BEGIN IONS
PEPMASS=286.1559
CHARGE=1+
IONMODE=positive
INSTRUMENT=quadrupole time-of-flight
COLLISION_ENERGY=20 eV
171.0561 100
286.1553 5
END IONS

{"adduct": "[M+H]+", "neutral_mass": "285.1477", "candidate_formulas": "C8H21ClFN7O (+2.1 ppm), C16H19N3O2 (+3.1 ppm), C11H25FNO4P (-6.7 ppm); 20 CHNOPSFCl formulas within 10 ppm", "formula": "C16H19N3O2", "fragments": "171.0561 C10H7N2O+", "smiles": "CC1COCCN(C(=O)c2ccc(-n3cccn3)cc2)C1"}
